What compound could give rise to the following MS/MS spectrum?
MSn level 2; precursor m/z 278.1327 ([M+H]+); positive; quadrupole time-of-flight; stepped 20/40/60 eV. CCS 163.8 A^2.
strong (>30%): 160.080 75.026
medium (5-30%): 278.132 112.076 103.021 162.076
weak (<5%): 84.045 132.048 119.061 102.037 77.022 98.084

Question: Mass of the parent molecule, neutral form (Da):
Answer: 277.1249
Question: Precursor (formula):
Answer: C14H20N3OS+
Question: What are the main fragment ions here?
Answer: 160.080 C7H14NOS+; 112.076 C6H10NO+; 75.026 C3H7S+
Question: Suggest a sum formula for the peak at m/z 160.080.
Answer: C7H14NOS+
Question: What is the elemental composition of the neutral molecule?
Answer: C14H19N3OS
Question: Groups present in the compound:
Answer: amide; thioether; benzene ring; imidazole
Question: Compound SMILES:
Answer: S(C)CCC(=O)NCCCn1cnc2ccccc21
